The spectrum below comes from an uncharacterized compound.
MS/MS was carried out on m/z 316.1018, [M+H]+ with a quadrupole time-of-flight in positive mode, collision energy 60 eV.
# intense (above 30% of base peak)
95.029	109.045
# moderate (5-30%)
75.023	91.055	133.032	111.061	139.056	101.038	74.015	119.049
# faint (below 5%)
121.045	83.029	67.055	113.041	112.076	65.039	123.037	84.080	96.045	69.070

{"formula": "C14H18FNO4S", "smiles": "C(NC(=O)C(C)Oc1cccc(F)c1)C1CCS(=O)(=O)C1"}
